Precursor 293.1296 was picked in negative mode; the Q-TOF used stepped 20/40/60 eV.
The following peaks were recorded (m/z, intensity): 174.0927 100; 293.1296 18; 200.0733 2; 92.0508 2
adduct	[M-H]-
candidate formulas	C18H18N2O2 (+0.2 ppm), C13H18F4N2O (+4.6 ppm), C16H23O3P (-5.5 ppm), C11H23N2O5P (+8.2 ppm); 27 CHNOPSFCl formulas within 10 ppm
formula	C18H18N2O2
fragments	174.0927 C11H12NO-
smiles	O=C(NC(C(=O)Nc1ccccc1)c1ccccc1)C1CC1
